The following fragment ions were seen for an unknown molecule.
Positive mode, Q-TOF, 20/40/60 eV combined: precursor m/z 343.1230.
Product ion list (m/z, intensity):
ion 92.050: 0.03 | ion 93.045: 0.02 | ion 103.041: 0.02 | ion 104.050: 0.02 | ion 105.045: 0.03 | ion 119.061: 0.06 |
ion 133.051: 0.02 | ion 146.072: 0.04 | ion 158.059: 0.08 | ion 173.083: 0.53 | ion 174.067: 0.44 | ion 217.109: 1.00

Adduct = [M+H]+
Formula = C17H18N4O2S
Smiles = Cn1ncc(C(=O)NCCS(=O)c2ccccc2)c1-n1cccc1
Name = N-[2-(benzenesulfinyl)ethyl]-1-methyl-5-(1H-pyrrol-1-yl)-1H-pyrazole-4-carboxamide
